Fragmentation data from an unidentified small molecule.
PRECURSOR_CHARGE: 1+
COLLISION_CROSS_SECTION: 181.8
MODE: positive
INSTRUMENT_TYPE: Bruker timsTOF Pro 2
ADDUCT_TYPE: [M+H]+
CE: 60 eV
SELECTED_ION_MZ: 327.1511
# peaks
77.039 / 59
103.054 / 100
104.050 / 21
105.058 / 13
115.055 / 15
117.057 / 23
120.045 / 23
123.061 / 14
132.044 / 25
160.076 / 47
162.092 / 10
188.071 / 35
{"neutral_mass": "326.1431", "precursor_ion": "C19H20FN2O2+", "fragments": "188.071 C11H10NO2+, 132.044 C8H6NO+, 120.045 C7H6NO+, 117.057 C8H7N+, 115.055 C9H7+, 104.050 C7H6N+, 103.054 C8H7+, 77.039 C6H5+", "diagnostic_ions": "77.039 = phenyl", "formula": "C19H19FN2O2", "rdbe": "11", "groups": "amide; lactam; benzene ring; aryl fluoride", "smiles": "O=C(NCCc1cccc(F)c1)c1ccc(N2CCCC2=O)cc1"}
